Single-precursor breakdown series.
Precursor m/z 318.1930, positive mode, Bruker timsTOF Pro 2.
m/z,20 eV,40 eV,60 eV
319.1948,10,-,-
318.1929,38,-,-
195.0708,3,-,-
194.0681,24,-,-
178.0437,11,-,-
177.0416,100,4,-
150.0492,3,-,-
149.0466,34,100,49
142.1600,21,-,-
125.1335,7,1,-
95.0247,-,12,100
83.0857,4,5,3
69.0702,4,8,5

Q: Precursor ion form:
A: [M+H]+
Q: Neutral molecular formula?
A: C16H23N5O2
Q: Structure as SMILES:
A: CC1CC(C)(C)CCC1NC(=O)Cn1ncn2nccc2c1=O
